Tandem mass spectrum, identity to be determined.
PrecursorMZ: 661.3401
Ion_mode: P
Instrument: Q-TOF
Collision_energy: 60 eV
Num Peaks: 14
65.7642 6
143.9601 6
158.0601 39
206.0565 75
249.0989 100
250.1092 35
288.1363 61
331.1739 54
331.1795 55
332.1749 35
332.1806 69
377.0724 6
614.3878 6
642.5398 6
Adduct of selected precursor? [2M+H]+. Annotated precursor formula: C30H43F6N8O2+. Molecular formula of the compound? C15H21F3N4O. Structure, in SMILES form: O=C(c1nc[nH]c1C(F)(F)F)N1CCN(C2CCCCC2)CC1.
